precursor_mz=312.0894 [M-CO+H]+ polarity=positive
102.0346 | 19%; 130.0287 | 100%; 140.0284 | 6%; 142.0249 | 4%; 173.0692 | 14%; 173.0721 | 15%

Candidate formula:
C18H14ClN3O2
Peak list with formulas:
173.0692 C10H9N2O+, 130.0287 C8H4NO+, 102.0346 C7H4N+
Substructure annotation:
amide; lactam; nitrile; benzene ring; piperazine; aryl chloride
Which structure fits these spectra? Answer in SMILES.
N#Cc1ccc(C(=O)N2CCNC(=O)C2c2ccccc2Cl)cc1
Chemical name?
4-[2-(2-chlorophenyl)-3-oxopiperazine-1-carbonyl]benzonitrile
Instrument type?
Bruker timsTOF Pro 2
Collision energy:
40 eV
CCS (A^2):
180.5
